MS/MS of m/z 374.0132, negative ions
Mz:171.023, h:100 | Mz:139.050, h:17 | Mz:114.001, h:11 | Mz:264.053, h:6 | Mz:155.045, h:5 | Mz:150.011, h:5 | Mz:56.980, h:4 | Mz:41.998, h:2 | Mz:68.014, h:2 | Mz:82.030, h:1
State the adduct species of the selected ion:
[M+Cl]-
Top-ranked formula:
C14H14ClN3O3S
Main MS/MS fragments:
56.980 C2HS-
Inferred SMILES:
Cn1c(SCC(=O)Nc2ccc(Cl)cc2)cc(=O)n(C)c1=O
Instrument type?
Orbitrap ID-X
Collision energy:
NCE 60%
